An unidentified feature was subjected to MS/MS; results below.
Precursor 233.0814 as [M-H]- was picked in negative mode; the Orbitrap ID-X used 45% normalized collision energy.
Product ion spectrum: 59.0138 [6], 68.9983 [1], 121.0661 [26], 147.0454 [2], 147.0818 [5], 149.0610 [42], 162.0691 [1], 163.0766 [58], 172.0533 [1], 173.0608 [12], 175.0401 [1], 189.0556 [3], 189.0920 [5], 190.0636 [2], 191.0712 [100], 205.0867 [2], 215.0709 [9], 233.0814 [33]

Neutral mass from [M-H]-: 233.0814 + 1.0073 = 234.0887 Da.
With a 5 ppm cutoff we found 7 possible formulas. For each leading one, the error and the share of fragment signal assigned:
C11H16F2OS -1.4 ppm, 54%
C8H15ClN4O2 +1.4 ppm, 100%
C7H15N4O3P +2.1 ppm, 98%
C13H14O4 -2.3 ppm, 100%
C6H11FN6O3 +4.3 ppm, 94%
Rather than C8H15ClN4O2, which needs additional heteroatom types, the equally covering C13H14O4 is selected (-2.3 ppm, RDBE 7).
Fragments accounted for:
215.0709 C13H11O3-, loss of water (H2O)
191.0712 C11H11O3-, loss of C2H2O
189.0920 C12H13O2-, loss of CO2
173.0608 C11H9O2-, loss of C2H4O2
163.0766 C10H11O2-, loss of C3H2O2
149.0610 C9H9O2-, loss of C4H4O2
121.0661 C8H9O-, loss of C5H4O3
Final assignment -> GTRI-02, C13H14O4, CC(=O)c1c(O)cc2c(c1C)C(=O)CC(O)C2
Predicted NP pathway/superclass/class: Polyketides; Naphthalenes; Naphthalenones
